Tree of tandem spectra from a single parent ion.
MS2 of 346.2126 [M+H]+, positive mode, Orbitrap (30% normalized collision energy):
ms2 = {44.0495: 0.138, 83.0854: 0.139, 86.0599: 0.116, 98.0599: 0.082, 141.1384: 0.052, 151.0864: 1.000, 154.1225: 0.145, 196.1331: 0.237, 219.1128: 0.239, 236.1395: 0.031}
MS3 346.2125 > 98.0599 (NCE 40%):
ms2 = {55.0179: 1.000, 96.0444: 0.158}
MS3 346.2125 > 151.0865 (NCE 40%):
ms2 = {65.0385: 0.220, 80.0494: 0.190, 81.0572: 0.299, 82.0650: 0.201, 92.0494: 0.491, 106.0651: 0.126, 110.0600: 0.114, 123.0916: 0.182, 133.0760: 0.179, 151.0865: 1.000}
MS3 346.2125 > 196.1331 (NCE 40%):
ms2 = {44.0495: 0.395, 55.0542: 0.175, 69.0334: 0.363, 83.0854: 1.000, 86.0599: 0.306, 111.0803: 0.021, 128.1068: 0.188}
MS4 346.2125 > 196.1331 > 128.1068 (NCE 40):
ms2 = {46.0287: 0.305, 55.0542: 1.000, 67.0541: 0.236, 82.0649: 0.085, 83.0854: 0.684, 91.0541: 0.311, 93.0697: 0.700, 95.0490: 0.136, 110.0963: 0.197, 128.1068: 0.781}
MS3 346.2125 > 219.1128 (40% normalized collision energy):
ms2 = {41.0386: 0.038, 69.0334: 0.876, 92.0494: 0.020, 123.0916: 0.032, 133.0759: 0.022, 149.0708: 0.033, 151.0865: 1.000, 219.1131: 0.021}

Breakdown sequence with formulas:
C19H28N3O3+ -(C14H20N2O2)-> C5H8NO+
C19H28N3O3+ -(C11H17NO2)-> C8H11N2O+
C19H28N3O3+ -(C8H10N2O)-> C11H18NO2+ -(C4H4O)-> C7H14NO+
C19H28N3O3+ -(C7H13NO)-> C12H15N2O2+
What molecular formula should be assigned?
C19H27N3O3
In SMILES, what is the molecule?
c12ncc(C)cc1N(C(=O)CC(C)NC(=O)C1CCCCC1)CCO2
